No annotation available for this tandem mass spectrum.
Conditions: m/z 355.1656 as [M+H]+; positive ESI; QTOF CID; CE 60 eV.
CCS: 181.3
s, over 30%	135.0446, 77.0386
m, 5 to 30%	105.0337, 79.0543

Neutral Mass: 354.1580
Precursor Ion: C20H23N2O4+
Fragments: 135.0446 C8H7O2+; 105.0337 C7H5O+; 79.0543 C6H7+; 77.0386 C6H5+
Diagnostic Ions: 135.0446 = methylenedioxybenzyl or methoxybenzoyl, 77.0386 = phenyl
Formula: C20H22N2O4
Rdbe: 11
Groups: alcohol; tertiary amine; nitrile; benzene ring
Smiles: Cc1ccc(C#N)cc1OCC(O)CN(C)Cc1ccc2c(c1)OCO2
Name: 3-[(2R)-3-{[(1,3-dioxaindan-5-yl)methyl](methyl)amino}-2-hydroxypropoxy]-4-methylbenzonitrile
